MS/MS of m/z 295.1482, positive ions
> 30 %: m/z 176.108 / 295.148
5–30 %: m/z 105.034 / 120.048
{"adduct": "[M+H]+", "candidate_formulas": "C15H22N2O2S (+2.5 ppm), C12H21ClF2N4 (-4.6 ppm), C17H23ClO2 (+7.7 ppm); 24 CHNOPSFCl formulas within 10 ppm", "formula": "C15H22N2O2S", "fragments": "176.108 C11H14NO+; 120.048 C4H10NOS+; 105.034 C7H5O+", "rdbe": "6", "smiles": "CC(C)(CNC(=O)c1ccccc1)N1CCS(=O)CC1", "instrument": "Bruker timsTOF Pro 2", "collision_energy": "20 eV", "ccs": "169.4"}
